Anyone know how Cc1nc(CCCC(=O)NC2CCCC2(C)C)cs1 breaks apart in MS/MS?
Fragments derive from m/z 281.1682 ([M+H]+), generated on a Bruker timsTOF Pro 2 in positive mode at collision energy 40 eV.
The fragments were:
Dominant | 140.0539 / 168.0485
Intermediate | 112.0222
Minor | 167.0648 / 99.0267 / 97.1022
